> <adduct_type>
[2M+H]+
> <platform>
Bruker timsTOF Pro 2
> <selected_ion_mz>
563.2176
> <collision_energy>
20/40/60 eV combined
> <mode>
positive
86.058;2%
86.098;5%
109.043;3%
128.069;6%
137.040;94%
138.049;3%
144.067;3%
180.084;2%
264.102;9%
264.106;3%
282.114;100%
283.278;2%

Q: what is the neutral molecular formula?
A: C14H16FNO4
Q: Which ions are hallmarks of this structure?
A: 109.043 = fluorobenzyl
Q: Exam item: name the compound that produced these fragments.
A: 2-[4-(4-fluoro-3-methylbenzoyl)morpholin-3-yl]acetic acid
Q: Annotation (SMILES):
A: Cc1cc(C(=O)N2CCOCC2CC(=O)O)ccc1F
